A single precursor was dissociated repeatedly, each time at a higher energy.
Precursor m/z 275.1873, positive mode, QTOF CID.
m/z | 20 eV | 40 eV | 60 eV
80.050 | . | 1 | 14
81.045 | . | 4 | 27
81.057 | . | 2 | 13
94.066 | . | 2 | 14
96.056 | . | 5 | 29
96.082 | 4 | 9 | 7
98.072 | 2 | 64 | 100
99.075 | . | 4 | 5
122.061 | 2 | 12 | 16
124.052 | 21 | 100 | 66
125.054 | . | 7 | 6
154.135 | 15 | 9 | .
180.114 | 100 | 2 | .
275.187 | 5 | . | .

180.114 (C9H14N3O+) dominates at low energy and 98.072 (C4H8N3+) at high energy.
How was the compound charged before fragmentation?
[M+H]+
Peak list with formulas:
180.114 C9H14N3O+; 154.135 C8H16N3+; 124.052 C5H6N3O+; 122.061 C7H8NO+; 98.072 C4H8N3+; 96.056 C4H6N3+; 94.066 C6H8N+; 81.057 C5H7N+
Molecular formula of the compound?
C15H22N4O
Compound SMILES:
c1(C)cc(C)c(C(=O)Nc2cc(C)n(C(C)CC)n2)[nH]1
Identify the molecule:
N-[1-(butan-2-yl)-5-methyl-1H-pyrazol-3-yl]-3,5-dimethyl-1H-pyrrole-2-carboxamide
